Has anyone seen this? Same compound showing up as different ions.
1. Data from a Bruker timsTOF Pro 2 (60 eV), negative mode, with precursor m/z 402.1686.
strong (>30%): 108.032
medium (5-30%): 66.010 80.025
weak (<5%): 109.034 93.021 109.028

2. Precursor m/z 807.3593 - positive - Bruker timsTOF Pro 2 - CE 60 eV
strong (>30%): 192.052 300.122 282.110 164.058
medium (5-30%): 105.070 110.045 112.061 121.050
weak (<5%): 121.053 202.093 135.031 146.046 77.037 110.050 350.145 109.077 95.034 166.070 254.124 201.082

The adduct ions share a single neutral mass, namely 403.1759 from 402.1686 as [M-H]-, 403.1760 from 807.3593 as [2M+H]+.
formula	C21H21N7O2
fragments	from the [M-H]- precursor, 108.032 C3H2N5-; 66.010 C2N3-
smiles	CC(Nc1ccc(NC(=O)CCc2nc(-c3nnc[nH]3)no2)cc1)c1ccccc1
